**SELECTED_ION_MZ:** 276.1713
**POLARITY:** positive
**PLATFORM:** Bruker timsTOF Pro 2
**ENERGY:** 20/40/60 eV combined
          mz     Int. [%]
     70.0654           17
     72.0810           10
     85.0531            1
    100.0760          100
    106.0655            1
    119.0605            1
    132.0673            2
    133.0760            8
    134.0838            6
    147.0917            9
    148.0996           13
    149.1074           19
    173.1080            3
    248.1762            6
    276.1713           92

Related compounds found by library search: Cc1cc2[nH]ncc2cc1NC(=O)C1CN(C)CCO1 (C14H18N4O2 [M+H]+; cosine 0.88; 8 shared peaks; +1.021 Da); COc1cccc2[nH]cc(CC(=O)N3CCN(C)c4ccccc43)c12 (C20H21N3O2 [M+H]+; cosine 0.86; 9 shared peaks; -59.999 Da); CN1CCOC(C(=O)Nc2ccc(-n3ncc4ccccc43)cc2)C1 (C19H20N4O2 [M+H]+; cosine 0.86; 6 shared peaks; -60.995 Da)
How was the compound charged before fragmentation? [M+H]+
Which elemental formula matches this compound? C15H21N3O2
From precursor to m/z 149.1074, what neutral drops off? C6H9NO2
Elucidated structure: CN1CCOC(C(=O)N2CCN(C)c3ccccc32)C1
